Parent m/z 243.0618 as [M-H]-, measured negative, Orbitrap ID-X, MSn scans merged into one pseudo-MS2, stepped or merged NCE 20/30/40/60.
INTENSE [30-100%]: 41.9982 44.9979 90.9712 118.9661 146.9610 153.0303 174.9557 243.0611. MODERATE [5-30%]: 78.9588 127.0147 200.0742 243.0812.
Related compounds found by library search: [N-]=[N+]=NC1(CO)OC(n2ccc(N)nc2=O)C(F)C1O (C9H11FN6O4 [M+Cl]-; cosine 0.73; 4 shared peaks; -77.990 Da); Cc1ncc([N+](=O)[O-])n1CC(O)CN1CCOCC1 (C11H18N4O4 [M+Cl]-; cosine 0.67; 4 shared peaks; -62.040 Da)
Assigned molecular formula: C9H12N2O6
Assign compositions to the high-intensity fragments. 153.0303 C6H5N2O3-, 127.0147 C4H3N2O3-, 41.9982 CNO-
Informative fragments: 41.9982 = cyanate
Molecule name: 5-Hydroxy-2'-deoxyuridine
Annotated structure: O=c1[nH]c(=O)n(C2CC(O)C(CO)O2)cc1O
